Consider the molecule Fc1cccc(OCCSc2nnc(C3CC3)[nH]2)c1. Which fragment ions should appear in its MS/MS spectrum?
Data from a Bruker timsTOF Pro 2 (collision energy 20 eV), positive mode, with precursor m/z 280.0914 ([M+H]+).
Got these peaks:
S (> 30 %) at m/z 168.059; 280.092.
M (5–30 %) at m/z 139.056; 140.028; 142.044; 170.056.
W (≤ 5 %) at m/z 141.039.
Collision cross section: 163.0
